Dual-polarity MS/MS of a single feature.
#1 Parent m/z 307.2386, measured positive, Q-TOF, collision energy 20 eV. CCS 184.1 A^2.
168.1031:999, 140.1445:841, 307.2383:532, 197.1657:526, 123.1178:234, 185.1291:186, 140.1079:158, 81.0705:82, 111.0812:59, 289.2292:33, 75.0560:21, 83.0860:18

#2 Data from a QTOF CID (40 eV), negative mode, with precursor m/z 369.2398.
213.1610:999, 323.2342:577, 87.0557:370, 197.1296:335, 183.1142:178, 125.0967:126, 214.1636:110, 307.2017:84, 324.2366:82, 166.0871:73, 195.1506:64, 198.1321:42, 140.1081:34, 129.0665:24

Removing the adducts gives 324.2419 from 307.2386 as [M+H-H2O]+, 324.2416 from 369.2398 as [M+HCOO]-.
- Formula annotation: C18H32N2O3
- Which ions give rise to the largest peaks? from the [M+H-H2O]+ precursor, 197.1657 C11H21N2O+, 185.1291 C9H17N2O2+, 168.1031 C9H14NO2+, 140.1445 C9H18N+, 123.1178 C9H15+
- Annotation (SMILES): CC(O)(CNC(=O)CNC(=O)CC1CCCC1)C1CCCCC1
